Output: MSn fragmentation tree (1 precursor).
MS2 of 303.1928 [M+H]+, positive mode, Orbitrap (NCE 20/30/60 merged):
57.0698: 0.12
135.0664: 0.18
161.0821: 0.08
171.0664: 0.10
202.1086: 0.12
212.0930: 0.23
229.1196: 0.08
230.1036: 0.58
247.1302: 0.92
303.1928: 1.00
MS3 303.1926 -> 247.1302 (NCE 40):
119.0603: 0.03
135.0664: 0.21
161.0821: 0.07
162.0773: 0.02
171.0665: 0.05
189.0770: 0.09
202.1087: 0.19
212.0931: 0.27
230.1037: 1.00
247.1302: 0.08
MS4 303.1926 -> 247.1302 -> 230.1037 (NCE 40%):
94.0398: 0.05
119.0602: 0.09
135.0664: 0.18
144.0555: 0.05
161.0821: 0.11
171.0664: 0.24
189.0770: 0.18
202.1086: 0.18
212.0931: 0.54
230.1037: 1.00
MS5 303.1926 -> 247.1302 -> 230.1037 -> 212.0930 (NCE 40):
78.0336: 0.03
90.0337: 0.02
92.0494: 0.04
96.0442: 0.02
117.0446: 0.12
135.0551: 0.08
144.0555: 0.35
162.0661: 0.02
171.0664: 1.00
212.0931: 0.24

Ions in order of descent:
C15H23N6O+ -(C4H8)-> C11H15N6O+ -(H3N)-> C11H12N5O+ -(H2O)-> C11H10N5+
From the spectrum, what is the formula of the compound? C15H22N6O. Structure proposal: Cc1nnc2c(N3CCC(C(=O)NC(C)(C)C)C3)nccn12.
